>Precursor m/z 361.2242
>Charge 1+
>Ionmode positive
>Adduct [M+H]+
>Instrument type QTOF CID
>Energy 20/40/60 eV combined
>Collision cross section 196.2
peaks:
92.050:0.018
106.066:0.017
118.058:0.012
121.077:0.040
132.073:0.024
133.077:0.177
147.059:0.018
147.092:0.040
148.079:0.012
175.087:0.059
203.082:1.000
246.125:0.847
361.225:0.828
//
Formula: C19H28N4O3
Smiles: CN1CCC(=O)Nc2cc(C(=O)NCCN3CCOC(C)(C)C3)ccc21
